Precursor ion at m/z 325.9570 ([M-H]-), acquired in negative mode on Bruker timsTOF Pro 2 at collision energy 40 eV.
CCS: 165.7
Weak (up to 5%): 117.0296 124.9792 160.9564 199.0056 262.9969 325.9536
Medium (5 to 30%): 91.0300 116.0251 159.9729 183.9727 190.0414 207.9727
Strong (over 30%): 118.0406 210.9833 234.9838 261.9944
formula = C12H7Cl2N3O2S
groups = aniline nitrogen; nitrile; sulfonamide; benzene ring; pyridine; aryl chloride
smiles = N#Cc1ccc(NS(=O)(=O)c2ccc(Cl)c(Cl)c2)nc1
